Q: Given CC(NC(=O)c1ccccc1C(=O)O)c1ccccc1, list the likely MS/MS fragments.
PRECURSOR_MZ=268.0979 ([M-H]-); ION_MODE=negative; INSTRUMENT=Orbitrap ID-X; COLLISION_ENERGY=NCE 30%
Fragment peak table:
[40.0188,2.2] [C2H2N-] [118.0656,6.2] [C8H8N-] [146.0604,5.2] [C9H8NO-] [209.0836,5.0] [C14H11NO-] [224.1071,100.0] [C15H14NO-]
